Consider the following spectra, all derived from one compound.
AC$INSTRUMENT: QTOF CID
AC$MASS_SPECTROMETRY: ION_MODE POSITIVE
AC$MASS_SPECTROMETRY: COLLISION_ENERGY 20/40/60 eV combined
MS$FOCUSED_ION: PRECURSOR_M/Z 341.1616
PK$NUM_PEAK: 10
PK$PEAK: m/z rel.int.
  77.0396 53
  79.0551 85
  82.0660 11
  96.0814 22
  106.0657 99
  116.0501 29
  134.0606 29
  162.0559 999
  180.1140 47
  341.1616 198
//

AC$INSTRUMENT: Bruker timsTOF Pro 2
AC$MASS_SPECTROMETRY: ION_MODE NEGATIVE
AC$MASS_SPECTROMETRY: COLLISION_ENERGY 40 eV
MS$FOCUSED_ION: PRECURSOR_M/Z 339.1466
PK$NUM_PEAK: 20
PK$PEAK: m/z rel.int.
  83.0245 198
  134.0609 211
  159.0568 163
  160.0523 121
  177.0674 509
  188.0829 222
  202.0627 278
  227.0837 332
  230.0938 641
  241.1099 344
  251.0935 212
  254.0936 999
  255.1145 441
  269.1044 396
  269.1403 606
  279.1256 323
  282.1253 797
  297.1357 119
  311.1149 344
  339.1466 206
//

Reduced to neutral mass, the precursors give 340.1543 from 341.1616 as [M+H]+; 340.1539 from 339.1466 as [M-H]-.
Formula	C18H20N4O3
Fragments	from the [M-H]- precursor, 311.1149 C16H15N4O3-; 269.1403 C15H17N4O-; 269.1044 C14H13N4O2-; 255.1145 C15H15N2O2-; 177.0674 C9H9N2O2-
Smiles	Cc1nnc(C23CCC2CCN3C(=O)c2ccc(C3CC3)nc2O)o1
